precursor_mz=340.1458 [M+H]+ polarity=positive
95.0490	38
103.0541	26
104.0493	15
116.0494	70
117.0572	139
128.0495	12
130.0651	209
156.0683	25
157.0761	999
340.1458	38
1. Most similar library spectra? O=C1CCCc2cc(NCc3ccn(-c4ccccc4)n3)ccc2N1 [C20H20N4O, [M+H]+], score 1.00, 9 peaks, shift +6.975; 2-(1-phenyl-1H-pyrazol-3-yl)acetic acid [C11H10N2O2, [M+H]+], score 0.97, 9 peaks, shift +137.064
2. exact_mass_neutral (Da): 339.1383
3. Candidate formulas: C19H18FN3O2 (+0.6 ppm), C13H23ClF5NO (-0.9 ppm), C13H24Cl2FN5 (-2.2 ppm), C14H19ClFN7 (+3.2 ppm), C17H23FNO3P (-4.2 ppm); 26 CHNOPSFCl formulas within 5 ppm
4. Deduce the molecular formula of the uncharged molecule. C19H18FN3O2
5. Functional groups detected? amide; methoxy; benzene ring; pyrazole; aryl fluoride
6. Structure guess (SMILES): COc1cccc(C(=O)N(C)Cc2ccn(-c3ccccc3)n2)c1F
7. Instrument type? Orbitrap ID-X
8. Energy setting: merged NCE 15/20/60
